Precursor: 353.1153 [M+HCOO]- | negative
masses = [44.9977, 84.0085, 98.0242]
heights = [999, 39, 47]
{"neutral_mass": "308.1172", "formula": "C15H17FN2O4", "fragments": "98.0242 C4H4NO2-; 84.0085 C3H2NO2-", "smiles": "COC(CNC(=O)CN1C(=O)CCC1=O)c1cccc(F)c1", "instrument": "Orbitrap ID-X", "collision_energy": "60% (normalized)"}
